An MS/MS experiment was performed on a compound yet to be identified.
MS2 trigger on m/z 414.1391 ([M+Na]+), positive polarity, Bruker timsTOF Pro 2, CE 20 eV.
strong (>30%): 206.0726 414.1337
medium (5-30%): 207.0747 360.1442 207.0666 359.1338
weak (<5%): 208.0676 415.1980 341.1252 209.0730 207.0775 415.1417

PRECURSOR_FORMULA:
C18H25N5NaOS2+
Composition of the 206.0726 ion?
C8H13N3NaS+
Which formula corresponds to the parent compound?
C18H25N5OS2
double_bond_equivalents:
9
Name:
N-(6-ethyl-4,5,6,7-tetrahydro-1,3-benzothiazol-2-yl)-4-(1,3-thiazol-2-yl)-1,4-diazepane-1-carboxamide
Compound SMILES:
CCC1CCc2nc(NC(=O)N3CCCN(c4nccs4)CC3)sc2C1
